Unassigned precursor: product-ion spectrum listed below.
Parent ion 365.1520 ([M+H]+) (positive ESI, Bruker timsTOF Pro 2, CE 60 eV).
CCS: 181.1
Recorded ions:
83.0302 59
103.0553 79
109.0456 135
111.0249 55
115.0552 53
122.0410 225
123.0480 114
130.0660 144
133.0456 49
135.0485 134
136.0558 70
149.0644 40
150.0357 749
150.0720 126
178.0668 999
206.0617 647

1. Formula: C18H21FN2O5
2. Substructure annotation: carboxylic acid, amide, lactam, benzene ring, aryl fluoride
3. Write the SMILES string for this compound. O=C(O)CN(C(=O)c1cc(N2CCCC2=O)ccc1F)C1CCOCC1
